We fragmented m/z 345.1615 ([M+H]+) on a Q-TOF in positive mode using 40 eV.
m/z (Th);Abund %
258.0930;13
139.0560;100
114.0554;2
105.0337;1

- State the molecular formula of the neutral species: C19H21FN2O3
- Annotated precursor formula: C19H22FN2O3+
- Note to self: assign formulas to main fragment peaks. 258.0930 C15H13FNO2+, 139.0560 C8H8FO+
- What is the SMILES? COc1ccc(CNc2ccc(C(=O)N3CCOCC3)cc2)cc1F
- Name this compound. N-[(3-fluoro-4-methoxyphenyl)methyl]-4-(morpholine-4-carbonyl)aniline
